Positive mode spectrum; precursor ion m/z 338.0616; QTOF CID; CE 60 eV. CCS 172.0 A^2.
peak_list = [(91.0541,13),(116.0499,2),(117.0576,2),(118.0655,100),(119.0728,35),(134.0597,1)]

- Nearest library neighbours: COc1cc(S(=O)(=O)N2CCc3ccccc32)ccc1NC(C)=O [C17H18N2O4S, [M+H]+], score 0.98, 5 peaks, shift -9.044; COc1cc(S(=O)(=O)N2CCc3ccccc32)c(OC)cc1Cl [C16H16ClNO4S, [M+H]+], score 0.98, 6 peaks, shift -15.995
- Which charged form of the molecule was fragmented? [M+H]+
- Formula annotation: C16H16ClNO3S
- Key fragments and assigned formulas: 119.0728 C8H9N+; 118.0655 C8H8N+; 91.0541 C7H7+
- What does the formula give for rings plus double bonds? 9
- Structure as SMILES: CCOc1ccc(Cl)cc1S(=O)(=O)N1CCc2ccccc21
